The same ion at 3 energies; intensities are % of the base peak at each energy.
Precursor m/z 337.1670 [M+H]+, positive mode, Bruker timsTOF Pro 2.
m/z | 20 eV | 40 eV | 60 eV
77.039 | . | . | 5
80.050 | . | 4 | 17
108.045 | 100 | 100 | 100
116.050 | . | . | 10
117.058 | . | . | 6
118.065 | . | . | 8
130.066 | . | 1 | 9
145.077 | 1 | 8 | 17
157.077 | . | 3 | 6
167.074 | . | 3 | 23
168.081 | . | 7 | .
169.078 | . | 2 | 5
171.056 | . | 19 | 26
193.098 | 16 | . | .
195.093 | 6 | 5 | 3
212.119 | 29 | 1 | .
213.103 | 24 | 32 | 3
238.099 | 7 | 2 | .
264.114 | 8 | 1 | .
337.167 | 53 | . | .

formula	C19H20N4O2
smiles	n1(C)cccc1C(=O)NC1CCOC1c1ccnn1-c1ccccc1
name	rac-1-methyl-N-[(2R,3R)-2-(1-phenyl-1H-pyrazol-5-yl)oxolan-3-yl]-1H-pyrrole-2-carboxamide
